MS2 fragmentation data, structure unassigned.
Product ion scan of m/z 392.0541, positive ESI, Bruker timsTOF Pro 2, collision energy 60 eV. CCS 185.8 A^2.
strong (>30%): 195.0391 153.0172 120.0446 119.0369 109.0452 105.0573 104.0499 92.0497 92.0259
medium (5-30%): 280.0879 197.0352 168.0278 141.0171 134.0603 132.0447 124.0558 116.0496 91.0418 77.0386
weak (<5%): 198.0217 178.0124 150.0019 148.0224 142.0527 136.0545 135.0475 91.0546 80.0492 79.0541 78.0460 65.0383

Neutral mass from [M+H]+: 392.0541 - 1.0073 = 391.0468 Da.
formula_candidates=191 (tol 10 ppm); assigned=C17H14FN3O3S2; error=+1.9 ppm; rdbe=12
Working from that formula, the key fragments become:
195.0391 C9H8FN2S+, loss of C8H7NO3S
120.0446 C7H6NO+, loss of C10H9FN2O2S2
119.0369 C7H5NO+, loss of C10H10FN2O2S2
109.0452 C7H6F+, loss of C10H9N3O3S2; fluorobenzyl
104.0499 C7H6N+, loss of C10H9FN2O3S2
92.0497 C6H6N+, loss of C11H9FN2O3S2
91.0418 C6H5N+, loss of C11H10FN2O3S2
Product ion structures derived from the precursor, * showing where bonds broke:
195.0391 *Nc1nc(-c2cccc(F)c2)cs1
92.0497 *Nc1ccccc1*
91.0418 *Nc1ccccc1*
Record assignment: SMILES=c1(-c2cccc(F)c2)csc(NC(=O)c2ccccc2NS(C)(=O)=O)n1; formula=C17H14FN3O3S2
